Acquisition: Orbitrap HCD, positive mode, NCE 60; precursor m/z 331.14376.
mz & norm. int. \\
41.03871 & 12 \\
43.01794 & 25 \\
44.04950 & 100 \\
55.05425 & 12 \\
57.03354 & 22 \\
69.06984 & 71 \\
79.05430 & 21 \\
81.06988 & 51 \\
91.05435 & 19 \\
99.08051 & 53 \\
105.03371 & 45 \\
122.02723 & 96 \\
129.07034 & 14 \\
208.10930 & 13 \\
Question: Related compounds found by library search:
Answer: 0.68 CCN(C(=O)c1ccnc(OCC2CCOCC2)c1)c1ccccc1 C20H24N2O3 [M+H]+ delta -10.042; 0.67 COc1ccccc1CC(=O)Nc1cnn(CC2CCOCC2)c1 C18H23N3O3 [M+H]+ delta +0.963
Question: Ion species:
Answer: [M+H]+
Question: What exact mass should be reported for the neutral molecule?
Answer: 330.1362
Question: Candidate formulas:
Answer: C13H28ClFN2S2 (-0.5 ppm), C13H22N4O4S (+0.9 ppm), C11H24FN2O6P (+2.7 ppm); 31 CHNOPSFCl formulas within 5 ppm
Question: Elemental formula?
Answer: C13H22N4O4S
Question: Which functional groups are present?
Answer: amide; sulfonamide; pyrazole
Question: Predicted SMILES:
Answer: O1CCC(Cn2cc(NC(=O)CN(C)S(C)(=O)=O)cn2)CC1
